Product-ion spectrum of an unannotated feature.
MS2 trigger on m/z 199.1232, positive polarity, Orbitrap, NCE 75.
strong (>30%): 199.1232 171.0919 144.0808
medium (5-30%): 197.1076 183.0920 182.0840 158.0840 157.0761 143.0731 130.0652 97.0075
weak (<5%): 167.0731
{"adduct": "[M+H]+", "neutral_mass": "198.1157", "precursor_ion": "C13H15N2+", "fragments": "183.0920 C12H11N2+, 182.0840 C12H10N2+, 171.0919 C11H11N2+, 167.0731 C12H9N+, 158.0840 C10H10N2+, 157.0761 C10H9N2+, 143.0731 C10H9N+", "neutral_losses": "C2H4 (ethylene) to 171.0919", "formula": "C13H14N2", "rdbe": "8", "class": "Quinolines and derivatives / Benzoquinolines", "groups": "aniline nitrogen, benzene ring, pyridine", "name": "Tacrine", "smiles": "Nc1c2c(nc3ccccc13)CCCC2"}
